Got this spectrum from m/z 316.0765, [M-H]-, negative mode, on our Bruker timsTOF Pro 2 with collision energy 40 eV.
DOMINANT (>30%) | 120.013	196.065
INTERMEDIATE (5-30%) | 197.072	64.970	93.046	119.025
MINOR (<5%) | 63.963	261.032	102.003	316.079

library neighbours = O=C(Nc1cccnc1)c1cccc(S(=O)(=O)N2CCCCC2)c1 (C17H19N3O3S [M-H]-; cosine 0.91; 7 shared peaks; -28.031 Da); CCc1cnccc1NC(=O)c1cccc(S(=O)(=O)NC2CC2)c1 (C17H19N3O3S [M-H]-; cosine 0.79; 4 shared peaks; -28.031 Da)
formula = C15H15N3O3S
smiles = C=CCNS(=O)(=O)c1cccc(C(=O)Nc2ccncc2)c1
